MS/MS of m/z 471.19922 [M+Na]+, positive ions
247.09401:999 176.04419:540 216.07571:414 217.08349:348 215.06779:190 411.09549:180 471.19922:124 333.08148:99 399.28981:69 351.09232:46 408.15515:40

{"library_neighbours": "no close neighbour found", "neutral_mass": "448.2097", "formula": "C24H32O8", "fragments": "247.09401 C12H16NaO4+, 217.08349 C11H14NaO3+, 216.07571 C11H13NaO3+, 215.06779 C11H12NaO3+, 176.04419 C8H9NaO3+", "rdbe": "9", "class": "Organic oxygen compounds / Organooxygen compounds", "np_class": "Shikimates and Phenylpropanoids / Lignans / Neolignans", "name": "Asatone", "smiles": "C=CCC1=CC2(OC)C(=O)C(OC)(OC)C1C1C(OC)(OC)C(=O)C(OC)=CC12CC=C", "reported_from": "Asarum hexalobum, Asarum tamaense, among others", "instrument": "Orbitrap ID-X", "collision_energy": "NCE 20/30/60 merged"}
